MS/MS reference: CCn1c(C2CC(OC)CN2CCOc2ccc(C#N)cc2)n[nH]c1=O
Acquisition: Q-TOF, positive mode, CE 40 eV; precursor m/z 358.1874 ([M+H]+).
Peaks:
mz | 94.066 | 96.082 | 213.103 | 245.130
Intensity | 23 | 3 | 100 | 48
ann | C6H8N+ | C6H10N+ | C13H13N2O+ | C14H17N2O2+
CCS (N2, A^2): 191.5
